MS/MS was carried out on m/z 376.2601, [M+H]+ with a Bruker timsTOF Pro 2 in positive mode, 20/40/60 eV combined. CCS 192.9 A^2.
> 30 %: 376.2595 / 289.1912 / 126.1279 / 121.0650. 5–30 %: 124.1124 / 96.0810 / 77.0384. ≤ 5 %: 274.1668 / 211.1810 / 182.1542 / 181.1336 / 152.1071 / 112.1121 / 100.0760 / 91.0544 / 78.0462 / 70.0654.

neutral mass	375.2522
formula	C21H33N3O3
diagnostic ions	121.0650 = methoxybenzyl; 91.0544 = benzyl/tropylium; 77.0384 = phenyl
groups	amide, methoxy, tertiary amine, benzene ring, piperidine, morpholine
smiles	COc1ccc(CNC(=O)CN2CCC(CCN3CCOCC3)CC2)cc1
name	N-[(4-methoxyphenyl)methyl]-2-{4-[2-(morpholin-4-yl)ethyl]piperidin-1-yl}acetamide
